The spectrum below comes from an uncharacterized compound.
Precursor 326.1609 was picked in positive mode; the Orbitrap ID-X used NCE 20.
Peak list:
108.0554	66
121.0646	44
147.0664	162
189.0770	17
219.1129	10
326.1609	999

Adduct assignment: [M+H]+. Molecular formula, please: C17H19N5O2. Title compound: 3-({IMIDAZO[1,2-A]PYRAZIN-3-YL}AMINO)-N-[(3-METHOXYPHENYL)METHYL]PROPANAMIDE. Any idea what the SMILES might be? c1nccn2c(NCCC(=O)NCc3cccc(OC)c3)cnc12.
